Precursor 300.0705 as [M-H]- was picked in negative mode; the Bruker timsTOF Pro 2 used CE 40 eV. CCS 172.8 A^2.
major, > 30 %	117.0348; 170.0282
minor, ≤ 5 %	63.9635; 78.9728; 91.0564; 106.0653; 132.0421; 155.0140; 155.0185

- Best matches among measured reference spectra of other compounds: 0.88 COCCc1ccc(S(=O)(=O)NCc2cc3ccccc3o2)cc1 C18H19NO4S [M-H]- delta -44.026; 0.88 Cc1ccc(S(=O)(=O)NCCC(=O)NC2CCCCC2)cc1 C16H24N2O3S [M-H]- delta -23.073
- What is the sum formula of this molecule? C16H15NO3S
- Assigned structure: Cc1ccc(S(=O)(=O)NCc2cc3ccccc3o2)cc1
